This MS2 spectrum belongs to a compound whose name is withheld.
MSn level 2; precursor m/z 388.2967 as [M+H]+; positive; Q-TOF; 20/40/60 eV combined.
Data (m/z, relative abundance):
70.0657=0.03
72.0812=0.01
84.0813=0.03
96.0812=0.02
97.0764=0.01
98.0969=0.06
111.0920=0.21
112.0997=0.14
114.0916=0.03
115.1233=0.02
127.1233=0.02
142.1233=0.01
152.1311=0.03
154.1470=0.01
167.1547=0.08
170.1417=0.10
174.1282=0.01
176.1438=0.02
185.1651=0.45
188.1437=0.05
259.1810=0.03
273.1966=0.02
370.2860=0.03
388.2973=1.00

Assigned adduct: [M+H]+. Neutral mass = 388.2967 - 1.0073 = 387.2894 Da.
15 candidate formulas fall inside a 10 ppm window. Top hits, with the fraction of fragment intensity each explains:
C20H38FN3O3 -0.8 ppm, 87%
C23H37N3O2 +2.2 ppm, 98%
C16H34FN9O +6.2 ppm, 90%
C20H41N3O2S -6.5 ppm, 87%
Looks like C23H37N3O2 is the answer: fragments fit, +2.2 ppm, RDBE 7.
What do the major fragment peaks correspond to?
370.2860 C23H36N3O+, loss of water (H2O)
188.1437 C13H18N+, loss of C10H20N2O2
185.1651 C10H21N2O+, loss of C13H17NO
170.1417 C9H18N2O+, loss of C14H20NO
167.1547 C10H19N2+, loss of C13H19NO2
114.0916 C6H12NO+, loss of C17H26N2O
112.0997 C6H12N2+, loss of C17H26NO2
111.0920 C6H11N2+, loss of C17H27NO2
98.0969 C6H12N+, loss of C17H26N2O2
Substructure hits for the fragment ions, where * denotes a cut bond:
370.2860 *C(C)(C)CN1CCN(CC(=O)N2CCC(Cc3ccccc3)CC2)CC1C
185.1651 *CN1CCN(CC(C)(C)O)C(C)C1
170.1417 *N1CCN(CC(C)(C)O)C(C)C1
167.1547 *CN1CCN(CC(*)(C)C)C(C)C1
Confirmed: CC1CN(CC(=O)N2CCC(Cc3ccccc3)CC2)CCN1CC(C)(C)O (C23H37N3O2).
